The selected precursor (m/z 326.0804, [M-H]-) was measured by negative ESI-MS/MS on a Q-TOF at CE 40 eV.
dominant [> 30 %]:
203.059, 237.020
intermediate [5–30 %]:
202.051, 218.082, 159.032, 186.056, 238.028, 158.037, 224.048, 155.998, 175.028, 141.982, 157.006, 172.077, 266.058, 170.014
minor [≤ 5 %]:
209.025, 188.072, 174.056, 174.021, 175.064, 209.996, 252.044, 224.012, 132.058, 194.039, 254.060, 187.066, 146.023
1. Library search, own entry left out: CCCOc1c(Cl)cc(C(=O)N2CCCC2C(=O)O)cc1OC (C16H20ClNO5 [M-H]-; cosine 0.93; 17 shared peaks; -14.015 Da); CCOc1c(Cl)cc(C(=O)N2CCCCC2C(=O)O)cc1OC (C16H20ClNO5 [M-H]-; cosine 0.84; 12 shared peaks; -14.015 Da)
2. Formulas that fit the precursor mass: C15H18ClNO5 (+1.0 ppm), C22H11F2N (+5.3 ppm), C12H15FN5O3P (-6.0 ppm), C8H18ClF4N5S (-9.4 ppm); 69 CHNOPSFCl formulas within 10 ppm
3. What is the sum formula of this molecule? C15H18ClNO5
4. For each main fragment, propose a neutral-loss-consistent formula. 238.028 C11H9ClNO3-, 224.048 C11H11ClNO2-, 218.082 C12H12NO3-, 203.059 C11H9NO3-, 202.051 C11H8NO3-, 186.056 C11H8NO2-, 159.032 C9H5NO2-, 155.998 C7H5ClO2-
5. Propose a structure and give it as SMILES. CCOc1c(Cl)cc(C(=O)N2CCCC2C(=O)O)cc1OC
